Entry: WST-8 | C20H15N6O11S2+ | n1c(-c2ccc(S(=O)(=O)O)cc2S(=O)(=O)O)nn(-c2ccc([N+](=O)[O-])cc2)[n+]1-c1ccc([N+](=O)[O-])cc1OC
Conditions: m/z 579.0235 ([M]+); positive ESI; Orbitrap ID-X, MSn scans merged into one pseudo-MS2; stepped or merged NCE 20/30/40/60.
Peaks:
180.040(94),
150.030(80),
140.034(32),
94.041(84),
92.026(50),
75.023(100),
66.046(62),
65.039(36)
